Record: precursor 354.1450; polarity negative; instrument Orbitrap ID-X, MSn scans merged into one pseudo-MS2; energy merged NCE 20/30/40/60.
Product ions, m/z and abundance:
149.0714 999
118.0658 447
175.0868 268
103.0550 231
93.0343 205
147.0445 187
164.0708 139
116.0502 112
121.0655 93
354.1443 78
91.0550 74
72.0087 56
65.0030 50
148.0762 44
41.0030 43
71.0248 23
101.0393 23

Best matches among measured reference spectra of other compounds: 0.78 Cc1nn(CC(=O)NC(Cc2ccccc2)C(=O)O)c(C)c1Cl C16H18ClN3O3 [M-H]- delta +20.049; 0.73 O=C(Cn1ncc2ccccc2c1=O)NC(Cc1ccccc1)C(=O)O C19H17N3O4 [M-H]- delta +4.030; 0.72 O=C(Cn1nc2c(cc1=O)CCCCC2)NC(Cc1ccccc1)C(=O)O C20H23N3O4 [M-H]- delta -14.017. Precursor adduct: [M-H]-. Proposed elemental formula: C19H21N3O4. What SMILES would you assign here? O=C(Cn1nc2c(cc1=O)CCCC2)NC(Cc1ccccc1)C(=O)O.
